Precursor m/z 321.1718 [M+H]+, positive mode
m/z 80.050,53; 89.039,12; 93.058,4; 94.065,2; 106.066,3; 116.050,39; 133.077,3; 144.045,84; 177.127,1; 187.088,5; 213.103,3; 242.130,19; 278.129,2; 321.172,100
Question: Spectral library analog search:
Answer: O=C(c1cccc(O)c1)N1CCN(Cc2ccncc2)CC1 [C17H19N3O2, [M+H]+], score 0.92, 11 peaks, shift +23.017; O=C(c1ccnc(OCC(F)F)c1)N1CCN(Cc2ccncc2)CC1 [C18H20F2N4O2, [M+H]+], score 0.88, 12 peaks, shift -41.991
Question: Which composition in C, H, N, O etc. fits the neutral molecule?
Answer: C19H20N4O
Question: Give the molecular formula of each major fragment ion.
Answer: 242.130 C14H16N3O+; 187.088 C11H11N2O+; 144.045 C9H6NO+; 133.077 C8H9N2+; 116.050 C8H6N+; 93.058 C6H7N+; 89.039 C7H5+; 80.050 C5H6N+
Question: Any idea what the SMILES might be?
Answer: Cc1cc(C#N)ccc1C(=O)N1CCN(Cc2ccncc2)CC1
Question: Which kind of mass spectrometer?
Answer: Bruker timsTOF Pro 2
Question: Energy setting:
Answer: stepped 20/40/60 eV
Question: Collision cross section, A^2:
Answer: 195.4
